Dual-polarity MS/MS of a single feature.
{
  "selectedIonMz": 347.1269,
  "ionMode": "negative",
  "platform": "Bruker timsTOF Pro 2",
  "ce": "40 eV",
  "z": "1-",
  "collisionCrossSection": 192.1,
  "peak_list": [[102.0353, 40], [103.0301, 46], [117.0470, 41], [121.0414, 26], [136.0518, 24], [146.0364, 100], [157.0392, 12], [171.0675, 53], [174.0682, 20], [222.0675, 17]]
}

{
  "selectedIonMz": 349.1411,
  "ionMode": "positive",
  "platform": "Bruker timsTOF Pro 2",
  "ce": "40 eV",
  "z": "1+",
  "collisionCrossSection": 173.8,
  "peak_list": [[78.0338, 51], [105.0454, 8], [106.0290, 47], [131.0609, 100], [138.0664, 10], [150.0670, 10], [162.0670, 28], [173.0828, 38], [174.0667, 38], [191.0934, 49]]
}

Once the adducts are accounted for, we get 348.1342 from 347.1269 as [M-H]-; 348.1338 from 349.1411 as [M+H]+.
1. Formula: C18H16N6O2
2. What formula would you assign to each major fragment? from the [M-H]- precursor, 171.0675 C9H7N4-; 146.0364 C7H4N3O-; 136.0518 C6H6N3O-; 117.0470 C7H5N2-; 102.0353 C7H4N-
3. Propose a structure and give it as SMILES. N#Cc1ccc(NCC(=O)NCCc2noc(-c3ccccn3)n2)cc1
